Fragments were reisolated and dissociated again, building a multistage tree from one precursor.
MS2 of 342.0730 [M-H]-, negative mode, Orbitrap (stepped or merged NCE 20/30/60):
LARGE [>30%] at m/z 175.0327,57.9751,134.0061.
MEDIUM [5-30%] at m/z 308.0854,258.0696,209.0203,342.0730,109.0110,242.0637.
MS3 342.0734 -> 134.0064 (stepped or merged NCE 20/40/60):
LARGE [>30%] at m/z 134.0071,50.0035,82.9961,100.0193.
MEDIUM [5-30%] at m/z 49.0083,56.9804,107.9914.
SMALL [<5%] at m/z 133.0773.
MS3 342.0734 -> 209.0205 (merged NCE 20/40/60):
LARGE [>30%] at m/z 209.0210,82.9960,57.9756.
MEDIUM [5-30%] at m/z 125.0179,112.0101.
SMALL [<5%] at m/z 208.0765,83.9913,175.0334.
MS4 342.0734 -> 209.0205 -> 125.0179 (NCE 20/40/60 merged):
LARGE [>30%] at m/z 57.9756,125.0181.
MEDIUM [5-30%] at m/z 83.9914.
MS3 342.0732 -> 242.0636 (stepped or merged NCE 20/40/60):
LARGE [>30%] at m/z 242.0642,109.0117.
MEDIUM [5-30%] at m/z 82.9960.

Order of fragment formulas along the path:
C17H16N3OS2- -(C8H7NO)-> C9H9N2S2- -(C4H4S)-> C5H5N2S-
FORMULA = C17H17N3OS2
SMILES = CC1=C(C(=O)Nc2ccccc2C)C(c2cccs2)NC(=S)N1
